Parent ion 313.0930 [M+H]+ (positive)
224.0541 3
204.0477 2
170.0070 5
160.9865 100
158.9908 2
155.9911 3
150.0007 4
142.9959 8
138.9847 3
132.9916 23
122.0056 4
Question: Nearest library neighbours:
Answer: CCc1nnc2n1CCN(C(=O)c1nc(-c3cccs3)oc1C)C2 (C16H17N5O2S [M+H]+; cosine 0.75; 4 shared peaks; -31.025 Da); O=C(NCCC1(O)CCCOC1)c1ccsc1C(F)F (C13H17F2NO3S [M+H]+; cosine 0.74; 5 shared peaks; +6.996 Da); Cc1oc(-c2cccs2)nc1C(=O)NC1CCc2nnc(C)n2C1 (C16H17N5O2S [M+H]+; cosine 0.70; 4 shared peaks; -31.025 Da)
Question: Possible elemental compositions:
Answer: C7H13F5N4O4 (+0.1 ppm), C13H14F2N4OS (+0.3 ppm), C8H18ClN6O3P (-3.0 ppm); 29 CHNOPSFCl formulas within 5 ppm
Question: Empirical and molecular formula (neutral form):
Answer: C13H14F2N4OS
Question: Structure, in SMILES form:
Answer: O=C(c1ccsc1C(F)F)N1CCCC(n2cncn2)C1
Question: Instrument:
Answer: Orbitrap ID-X
Question: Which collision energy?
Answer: NCE 60%
